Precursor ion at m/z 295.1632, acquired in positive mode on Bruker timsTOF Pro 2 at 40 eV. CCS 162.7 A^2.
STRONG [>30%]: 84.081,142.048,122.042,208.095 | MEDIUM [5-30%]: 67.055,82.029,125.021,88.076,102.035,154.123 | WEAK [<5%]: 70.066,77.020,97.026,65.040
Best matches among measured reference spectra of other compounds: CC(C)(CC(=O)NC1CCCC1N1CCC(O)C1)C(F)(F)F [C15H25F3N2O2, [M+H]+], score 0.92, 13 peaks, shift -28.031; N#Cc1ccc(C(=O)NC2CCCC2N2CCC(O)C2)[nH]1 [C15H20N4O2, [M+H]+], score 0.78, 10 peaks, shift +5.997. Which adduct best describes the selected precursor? [M+H]+. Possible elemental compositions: C13H21F3N2O2 (+1.4 ppm), C18H24ClF (+2.9 ppm), C9H23N6O3P (-3.4 ppm), C10H22N4O6 (+6.8 ppm), C15H22N2O4 (-6.9 ppm); 21 CHNOPSFCl formulas within 10 ppm. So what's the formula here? C13H21F3N2O2. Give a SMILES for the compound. O=C(CCC(F)(F)F)NC1CCCC1N1CCC(O)C1.
